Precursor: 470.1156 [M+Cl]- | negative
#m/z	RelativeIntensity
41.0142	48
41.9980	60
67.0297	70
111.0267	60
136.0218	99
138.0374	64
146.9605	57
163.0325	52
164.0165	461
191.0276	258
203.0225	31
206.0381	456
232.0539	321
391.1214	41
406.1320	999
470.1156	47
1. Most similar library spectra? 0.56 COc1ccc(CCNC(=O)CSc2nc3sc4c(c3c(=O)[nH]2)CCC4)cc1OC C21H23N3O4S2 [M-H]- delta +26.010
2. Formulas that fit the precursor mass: C12H29N5O8S2 (+1.0 ppm), C21H21N7O2S (-3.6 ppm), C16H18F5N7O2 (+4.6 ppm), C15H26ClF4N5OS (-4.8 ppm); 96 CHNOPSFCl formulas within 5 ppm
3. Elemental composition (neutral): C21H21N7O2S
4. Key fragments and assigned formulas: 164.0165 C8H6NOS-; 138.0374 C7H8NS-; 136.0218 C7H6NS-; 67.0297 C3H3N2-; 41.9980 CNO-
5. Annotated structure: Cn1c(C(=O)NCCNC(=O)c2c(-n3cnnn3)sc3c2CCC3)cc2ccccc21
6. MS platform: Orbitrap ID-X, MSn scans merged into one pseudo-MS2
7. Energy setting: stepped or merged NCE 15/20/40/60
